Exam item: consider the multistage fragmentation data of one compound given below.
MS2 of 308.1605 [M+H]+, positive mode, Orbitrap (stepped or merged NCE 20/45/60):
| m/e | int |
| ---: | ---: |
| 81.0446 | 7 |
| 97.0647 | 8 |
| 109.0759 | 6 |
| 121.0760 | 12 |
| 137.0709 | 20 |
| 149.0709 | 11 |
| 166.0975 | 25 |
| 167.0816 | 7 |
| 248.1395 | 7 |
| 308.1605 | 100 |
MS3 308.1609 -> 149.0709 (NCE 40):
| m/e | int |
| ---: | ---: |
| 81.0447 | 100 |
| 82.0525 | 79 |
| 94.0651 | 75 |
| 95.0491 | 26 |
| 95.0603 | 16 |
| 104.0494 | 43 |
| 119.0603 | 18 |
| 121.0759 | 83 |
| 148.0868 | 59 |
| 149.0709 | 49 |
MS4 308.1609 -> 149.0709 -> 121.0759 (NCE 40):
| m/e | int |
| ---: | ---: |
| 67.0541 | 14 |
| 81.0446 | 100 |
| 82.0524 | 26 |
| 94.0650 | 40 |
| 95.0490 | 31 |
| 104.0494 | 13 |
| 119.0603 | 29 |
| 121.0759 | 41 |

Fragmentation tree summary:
C15H22N3O4+ -(C7H13NO3)-> C8H9N2O+ -(CO)-> C7H9N2+
What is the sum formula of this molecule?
C15H21N3O4
Structure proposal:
O=C(O)CC1(NC(=O)C2CCc3cncn3C2)CCCOC1
